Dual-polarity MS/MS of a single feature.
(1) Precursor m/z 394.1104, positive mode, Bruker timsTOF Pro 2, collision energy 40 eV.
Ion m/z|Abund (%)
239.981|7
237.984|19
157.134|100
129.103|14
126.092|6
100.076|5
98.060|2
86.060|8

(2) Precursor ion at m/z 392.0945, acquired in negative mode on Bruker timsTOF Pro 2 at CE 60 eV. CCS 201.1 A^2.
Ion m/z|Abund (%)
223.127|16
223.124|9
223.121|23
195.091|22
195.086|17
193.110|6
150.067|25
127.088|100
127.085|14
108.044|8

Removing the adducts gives 393.1031 from 394.1104 as [M+H]+; 393.1018 from 392.0945 as [M-H]-.
MolecularFormula: C17H20ClN5O2S. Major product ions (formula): from the [M+H]+ precursor, 237.984 C9H5ClN3OS+, 157.134 C8H17N2O+, 129.103 C6H13N2O+, 126.092 C7H12NO+, 86.060 C4H8NO+. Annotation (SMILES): c1ccc(Cl)cc1-c1nnc(NC(=O)N(C)C2CCN3CCOC2C3)s1. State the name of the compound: 3-[5-(3-chlorophenyl)-1,3,4-thiadiazol-2-yl]-1-methyl-1-{4-oxa-1-azabicyclo[3.3.1]nonan-6-yl}urea.
